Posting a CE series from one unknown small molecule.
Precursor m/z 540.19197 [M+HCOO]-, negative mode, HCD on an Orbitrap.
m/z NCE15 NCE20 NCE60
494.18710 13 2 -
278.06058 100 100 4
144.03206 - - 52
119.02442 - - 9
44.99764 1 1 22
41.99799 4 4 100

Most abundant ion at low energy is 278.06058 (C12H12N3O3S-); at high energy it is 41.99799 (CNO-).
Q: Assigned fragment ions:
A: 494.18710 C25H28N5O4S-, 278.06058 C12H12N3O3S-, 41.99799 CNO-
Q: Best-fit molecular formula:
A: C25H29N5O4S
Q: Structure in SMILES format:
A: O=C(NCCCN1CCCc2ccccc21)c1nnc(-c2ccc(S(=O)(=O)N3CCCC3)cc2)o1
